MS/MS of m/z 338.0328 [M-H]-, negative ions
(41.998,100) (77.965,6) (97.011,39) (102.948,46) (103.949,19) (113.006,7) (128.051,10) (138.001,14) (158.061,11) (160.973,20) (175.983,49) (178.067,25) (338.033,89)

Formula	C12H15F2NO4S2
Fragments	41.998 CNO-
Smiles	Cc1ccsc1S(=O)(=O)NC(=O)C(F)(F)C1CCOCC1
Instrument	Orbitrap ID-X
Collision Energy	NCE 45
